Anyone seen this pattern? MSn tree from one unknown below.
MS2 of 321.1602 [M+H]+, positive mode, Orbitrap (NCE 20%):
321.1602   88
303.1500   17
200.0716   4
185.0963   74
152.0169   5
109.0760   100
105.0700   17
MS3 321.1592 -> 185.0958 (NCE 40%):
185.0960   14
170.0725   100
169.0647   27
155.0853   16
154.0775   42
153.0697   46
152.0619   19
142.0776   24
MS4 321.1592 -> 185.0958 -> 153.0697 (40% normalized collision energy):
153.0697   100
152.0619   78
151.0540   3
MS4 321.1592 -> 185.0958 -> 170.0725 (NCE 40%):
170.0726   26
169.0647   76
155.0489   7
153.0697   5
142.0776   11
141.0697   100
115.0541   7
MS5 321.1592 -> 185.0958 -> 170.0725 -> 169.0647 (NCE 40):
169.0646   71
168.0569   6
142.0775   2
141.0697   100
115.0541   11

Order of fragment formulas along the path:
C20H21N2O2+ -(C7H8N2O)-> C13H13O+ -(CH4O)-> C12H9+
C20H21N2O2+ -(C7H8N2O)-> C13H13O+ -(CH3)-> C12H10O+ -(H)-> C12H9O+
1. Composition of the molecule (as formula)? C20H20N2O2
2. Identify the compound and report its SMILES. COc1ccc2cc(C(C)C(=O)NCc3ccccn3)ccc2c1
